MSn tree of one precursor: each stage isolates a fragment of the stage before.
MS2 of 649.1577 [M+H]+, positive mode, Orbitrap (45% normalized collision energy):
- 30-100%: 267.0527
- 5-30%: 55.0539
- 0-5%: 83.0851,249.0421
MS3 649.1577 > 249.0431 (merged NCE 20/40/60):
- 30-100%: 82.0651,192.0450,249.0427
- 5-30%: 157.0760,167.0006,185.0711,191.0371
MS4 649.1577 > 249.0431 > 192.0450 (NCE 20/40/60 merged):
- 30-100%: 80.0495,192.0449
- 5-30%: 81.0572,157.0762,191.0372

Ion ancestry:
C29H35Cl2N6O3S2+ -(C17H25ClN4OS2)-> C12H10ClN2O2+ -(C2HO2)-> C10H9ClN2+
Q: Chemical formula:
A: C29H34Cl2N6O3S2
Q: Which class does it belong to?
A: Organoheterocyclic compounds > Diazinanes > Piperazines
Q: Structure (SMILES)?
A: O=C(Nc1nc(-c2cc(Cl)cs2)c(N2CCN(C3CCCCC3)CC2)s1)c1cnc(N2CCC(C(=O)O)CC2)c(Cl)c1
Q: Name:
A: Avatrombopag
